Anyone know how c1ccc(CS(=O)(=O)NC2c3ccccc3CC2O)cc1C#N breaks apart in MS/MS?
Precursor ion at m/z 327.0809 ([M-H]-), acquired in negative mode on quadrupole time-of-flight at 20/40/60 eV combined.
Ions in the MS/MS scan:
{"mz": [63.9629,116.0510,180.0124,195.0228,327.0818], "intensity": [56,999,274,24,438], "assignment": ["O2S-","C8H6N-","C8H6NO2S-","C8H7N2O2S-","C17H15N2O3S-"]}
